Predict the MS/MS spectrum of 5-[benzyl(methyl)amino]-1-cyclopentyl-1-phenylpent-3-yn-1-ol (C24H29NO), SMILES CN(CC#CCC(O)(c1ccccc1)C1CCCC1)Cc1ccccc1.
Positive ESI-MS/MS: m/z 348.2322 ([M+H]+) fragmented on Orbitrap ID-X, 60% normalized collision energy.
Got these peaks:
strong (>30%): 91.0538 [C7H7+]
medium (5-30%): 129.0695 [C10H9+] 44.0493 [C2H6N+]
weak (<5%): 120.0802 [C8H10N+] 107.0488 [C7H7O+] 79.0539 [C6H7+] 69.0695 [C5H9+] 65.0382 [C5H5+]
